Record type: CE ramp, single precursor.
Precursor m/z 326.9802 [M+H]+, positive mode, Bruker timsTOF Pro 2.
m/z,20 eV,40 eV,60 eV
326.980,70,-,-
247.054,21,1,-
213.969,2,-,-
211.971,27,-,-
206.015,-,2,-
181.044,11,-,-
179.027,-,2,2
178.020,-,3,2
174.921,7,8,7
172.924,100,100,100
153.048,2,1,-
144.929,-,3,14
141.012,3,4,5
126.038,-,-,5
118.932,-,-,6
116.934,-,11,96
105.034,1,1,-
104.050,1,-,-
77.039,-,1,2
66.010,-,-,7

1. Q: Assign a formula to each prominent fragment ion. 247.054 C12H11N2O2S+, 211.971 C8H7BrNO+, 181.044 C8H9N2OS+, 172.924 C5H2BrO2+, 144.929 C4H2BrO+, 116.934 C3H2Br+
2. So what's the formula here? C12H11BrN2O2S
3. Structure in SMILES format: Cc1csc(N(C(=O)c2ccc(Br)o2)C2CC2)n1
